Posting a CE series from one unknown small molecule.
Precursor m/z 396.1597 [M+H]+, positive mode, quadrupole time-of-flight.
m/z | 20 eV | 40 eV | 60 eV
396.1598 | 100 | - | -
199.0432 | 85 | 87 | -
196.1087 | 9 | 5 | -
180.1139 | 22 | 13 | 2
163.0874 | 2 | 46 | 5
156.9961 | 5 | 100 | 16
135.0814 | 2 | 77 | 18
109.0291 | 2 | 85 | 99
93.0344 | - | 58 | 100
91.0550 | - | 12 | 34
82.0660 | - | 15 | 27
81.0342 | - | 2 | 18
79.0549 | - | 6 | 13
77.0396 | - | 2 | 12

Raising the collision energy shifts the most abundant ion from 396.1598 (C18H26N3O5S+) to 93.0344 (C6H5O+).
Q: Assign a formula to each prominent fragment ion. 199.0432 C9H11O3S+, 180.1139 C9H14N3O+, 163.0874 C9H11N2O+, 156.9961 C6H5O3S+, 135.0814 C9H11O+, 109.0291 C6H5O2+, 93.0344 C6H5O+, 91.0550 C7H7+. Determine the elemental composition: C18H25N3O5S. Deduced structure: CCCOc1ccc(S(=O)(=O)N2CCC(C3(C)NC(=O)NC3=O)CC2)cc1.
